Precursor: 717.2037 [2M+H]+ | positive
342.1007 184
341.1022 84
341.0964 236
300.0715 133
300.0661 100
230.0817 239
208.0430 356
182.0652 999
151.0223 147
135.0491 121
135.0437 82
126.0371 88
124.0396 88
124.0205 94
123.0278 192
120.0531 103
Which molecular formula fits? C18H18N2O4S
Functional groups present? carboxylic acid, amide, lactam, benzene ring, thiophene
Propose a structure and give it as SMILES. CN1C(=O)CC(C(=O)NCc2cccc(C(=O)O)c2)C1c1cccs1
Which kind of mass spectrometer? Bruker timsTOF Pro 2
CE: 60 eV
CCS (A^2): 254.8
